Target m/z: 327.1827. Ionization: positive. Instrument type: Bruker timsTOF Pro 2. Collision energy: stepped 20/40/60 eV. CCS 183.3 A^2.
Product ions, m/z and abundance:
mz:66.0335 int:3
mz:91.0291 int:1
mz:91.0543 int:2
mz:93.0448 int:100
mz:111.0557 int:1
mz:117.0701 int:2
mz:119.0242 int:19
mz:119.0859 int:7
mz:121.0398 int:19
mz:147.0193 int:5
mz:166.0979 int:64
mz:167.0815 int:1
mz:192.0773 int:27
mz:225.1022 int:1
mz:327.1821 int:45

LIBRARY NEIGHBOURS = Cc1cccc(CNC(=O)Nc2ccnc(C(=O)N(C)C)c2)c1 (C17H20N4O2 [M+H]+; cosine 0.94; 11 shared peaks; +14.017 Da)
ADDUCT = [M+H]+
FORMULA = C18H22N4O2
PRECURSOR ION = C18H23N4O2+
FRAGMENTS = 192.0773 C9H10N3O2+, 166.0979 C8H12N3O+, 147.0193 C7H3N2O2+, 121.0398 C6H5N2O+, 119.0859 C9H11+, 119.0242 C6H3N2O+, 93.0448 C5H5N2+
RDBE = 10
SMILES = CCc1ccccc1CNC(=O)Nc1ccnc(C(=O)N(C)C)c1
